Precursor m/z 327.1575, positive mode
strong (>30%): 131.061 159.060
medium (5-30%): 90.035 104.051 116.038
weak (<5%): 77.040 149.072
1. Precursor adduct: [M+H]+
2. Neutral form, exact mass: 326.1491
3. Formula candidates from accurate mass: C14H31O2PS2 (-0.3 ppm), C16H18N6O2 (+3.4 ppm), C13H22ClF3N4 (+5.3 ppm), C11H16F2N10 (-7.7 ppm); 44 CHNOPSFCl formulas within 10 ppm
4. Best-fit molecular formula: C16H18N6O2
5. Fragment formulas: 131.061 C8H7N2+, 116.038 C7H4N2+
6. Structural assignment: COC1CC(c2ncn[nH]2)N(C(=O)c2ccc3c(c2)ncn3C)C1
7. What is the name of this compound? 5-[(2S,4R)-4-methoxy-2-(1H-1,2,4-triazol-5-yl)pyrrolidine-1-carbonyl]-1-methyl-1H-1,3-benzodiazole
8. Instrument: Bruker timsTOF Pro 2
9. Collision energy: 60 eV
10. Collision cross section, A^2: 176.7
